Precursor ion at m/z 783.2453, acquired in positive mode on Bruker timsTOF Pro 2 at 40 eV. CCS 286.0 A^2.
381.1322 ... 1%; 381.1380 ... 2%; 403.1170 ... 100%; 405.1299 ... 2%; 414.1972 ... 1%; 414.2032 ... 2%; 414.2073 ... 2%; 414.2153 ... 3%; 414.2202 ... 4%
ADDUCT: [2M+Na]+
NEUTRAL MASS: 380.1285
FORMULA: C20H17FN4O3
PRECURSOR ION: C40H34F2N8NaO6+
